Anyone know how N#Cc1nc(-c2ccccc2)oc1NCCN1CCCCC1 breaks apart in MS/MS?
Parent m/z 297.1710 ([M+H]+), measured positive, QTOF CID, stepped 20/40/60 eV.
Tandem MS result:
big peaks (above 30% of base peak) | 155.1187, 297.1720 [C17H21N4O+]
mid-size peaks (5-30%) | 89.0390, 98.0969 [C6H12N+], 99.0557, 112.1125 [C7H14N+], 141.0454 [C9H5N2+], 212.0825 [C12H10N3O+]
CCS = 174.5
